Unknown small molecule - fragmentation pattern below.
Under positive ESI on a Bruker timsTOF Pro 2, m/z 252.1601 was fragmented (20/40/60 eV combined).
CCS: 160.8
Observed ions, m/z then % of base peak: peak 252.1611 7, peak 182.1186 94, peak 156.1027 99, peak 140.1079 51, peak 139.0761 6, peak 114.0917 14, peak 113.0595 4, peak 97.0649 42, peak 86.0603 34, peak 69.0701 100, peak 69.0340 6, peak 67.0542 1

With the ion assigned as [M+H]+, the free molecule has mass 252.1601 - 1.0073 = 251.1528.
Note: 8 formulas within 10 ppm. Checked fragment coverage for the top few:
C7H21N7OS 0.0 ppm, 89%
C14H21NO3 +2.7 ppm, 100%
C8H22N5O2P +6.8 ppm, 99%
Coverage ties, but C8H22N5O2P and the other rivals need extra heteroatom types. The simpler C14H21NO3 is right (+2.7 ppm; RDBE 5).
Fragment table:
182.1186 C10H16NO2+, loss of C4H6O
156.1027 C8H14NO2+, loss of C6H8O
140.1079 C8H14NO+, loss of C6H8O2
97.0649 C6H9O+, loss of C8H13NO2
69.0701 C5H9+, loss of C9H13NO3
Give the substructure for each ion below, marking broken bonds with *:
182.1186 *C(=O)CC(C)NC(=O)C1CCCC1
156.1027 *NC(C)CC(=O)OCCC#C
140.1079 *C(C)NC(=O)C1CCCC1
97.0649 *C(=O)C1CCCC1
These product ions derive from C#CCCOC(=O)CC(C)NC(=O)C1CCCC1, molecular formula C14H21NO3.
